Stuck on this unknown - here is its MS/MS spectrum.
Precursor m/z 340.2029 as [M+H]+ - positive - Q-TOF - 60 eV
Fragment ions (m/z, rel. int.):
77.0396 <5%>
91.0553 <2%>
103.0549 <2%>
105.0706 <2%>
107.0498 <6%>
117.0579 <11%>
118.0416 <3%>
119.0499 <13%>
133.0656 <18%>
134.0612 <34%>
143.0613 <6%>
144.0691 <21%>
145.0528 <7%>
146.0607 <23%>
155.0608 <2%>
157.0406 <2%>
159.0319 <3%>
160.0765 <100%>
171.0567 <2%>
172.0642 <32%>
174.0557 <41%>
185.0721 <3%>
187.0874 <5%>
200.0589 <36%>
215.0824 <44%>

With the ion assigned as [M+H]+, the free molecule has mass 340.2029 - 1.0073 = 339.1956.
Neutral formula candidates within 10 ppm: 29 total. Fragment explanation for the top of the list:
C20H25N3O2 +2.8 ppm, 98%
C15H26ClN7 +5.3 ppm, 94%
C13H22FN9O +7.3 ppm, 67%
Formula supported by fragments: C20H25N3O2, +2.8 ppm, RDBE 10.
Sub-formulas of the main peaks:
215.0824 C12H11N2O2+, loss of C8H15N
200.0589 C11H8N2O2+, loss of C9H18N
172.0642 C10H8N2O+, loss of C10H18NO
144.0691 C9H8N2+, loss of C11H18NO2
133.0656 C9H9O+, loss of C11H17N3O
119.0499 C8H7O+, loss of C12H19N3O
117.0579 C8H7N+, loss of C12H19N2O2
The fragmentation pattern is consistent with COc1cccc(-c2nc(C(=O)N(C3CCCC3)C3CC3)c(C)[nH]2)c1, formula C20H25N3O2.
